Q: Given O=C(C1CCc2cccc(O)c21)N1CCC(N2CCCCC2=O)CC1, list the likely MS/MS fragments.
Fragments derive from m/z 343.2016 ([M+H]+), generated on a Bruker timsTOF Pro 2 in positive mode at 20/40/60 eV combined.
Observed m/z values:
- strong (> 30 %): 133.0657 [C9H9O+] 183.1500 [C10H19N2O+] 343.2021 [C20H27N2O3+]
- medium (5–30 %): 84.0812 [C5H10N+] 100.0763 [C5H10NO+] 105.0708 [C8H9+]
- weak (≤ 5 %): 77.0389 [C6H5+] 79.0545 [C6H7+] 166.1235 [C10H16NO+]
CCS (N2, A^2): 179.9
